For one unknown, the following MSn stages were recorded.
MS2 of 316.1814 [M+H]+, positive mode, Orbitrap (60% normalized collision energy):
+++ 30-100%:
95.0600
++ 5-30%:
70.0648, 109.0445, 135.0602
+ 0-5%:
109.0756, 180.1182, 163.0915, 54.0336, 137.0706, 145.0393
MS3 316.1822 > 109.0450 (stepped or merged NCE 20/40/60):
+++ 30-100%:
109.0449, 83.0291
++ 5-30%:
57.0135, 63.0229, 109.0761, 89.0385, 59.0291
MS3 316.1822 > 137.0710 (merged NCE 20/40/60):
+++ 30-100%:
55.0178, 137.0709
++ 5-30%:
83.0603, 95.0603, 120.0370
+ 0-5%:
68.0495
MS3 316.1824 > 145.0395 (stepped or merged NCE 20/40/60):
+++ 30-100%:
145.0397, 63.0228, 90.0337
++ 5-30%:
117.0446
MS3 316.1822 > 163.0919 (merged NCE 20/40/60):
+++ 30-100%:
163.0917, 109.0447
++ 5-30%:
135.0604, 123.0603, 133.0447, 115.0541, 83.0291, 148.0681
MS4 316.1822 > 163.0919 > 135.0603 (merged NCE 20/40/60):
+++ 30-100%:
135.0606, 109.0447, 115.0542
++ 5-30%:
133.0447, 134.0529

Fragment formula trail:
C18H23FN3O+ -(C11H17N3O)-> C7H6F+
C18H23FN3O+ -(C11H14FN)-> C7H9N2O+
C18H23FN3O+ -(C10H18FN)-> C8H5N2O+
C18H23FN3O+ -(C7H11N3O)-> C11H12F+ -(C2H4)-> C9H8F+
What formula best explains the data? C18H22FN3O
What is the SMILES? Cn1cc(CCC(=O)N2CCCC2Cc2cccc(F)c2)cn1
